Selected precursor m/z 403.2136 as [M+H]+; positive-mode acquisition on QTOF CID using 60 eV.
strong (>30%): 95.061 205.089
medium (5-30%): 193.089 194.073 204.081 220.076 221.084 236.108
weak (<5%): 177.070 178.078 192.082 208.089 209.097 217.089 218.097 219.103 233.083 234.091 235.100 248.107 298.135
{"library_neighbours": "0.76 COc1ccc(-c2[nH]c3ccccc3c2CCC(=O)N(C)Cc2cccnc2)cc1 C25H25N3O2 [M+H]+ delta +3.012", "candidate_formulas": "C24H26N4O2 (+1.9 ppm), C18H36F2O3S2 (-2.7 ppm), C18H31FN4O3S (-9.4 ppm); 92 CHNOPSFCl formulas within 10 ppm", "formula": "C24H26N4O2", "precursor_ion": "C24H27N4O2+", "fragments": "236.108 C16H14NO+; 205.089 C15H11N+; 95.061 C5H7N2+", "rdbe": "14", "smiles": "COc1ccc(-c2[nH]c3ccccc3c2CCC(=O)N(C)Cc2cnn(C)c2)cc1"}
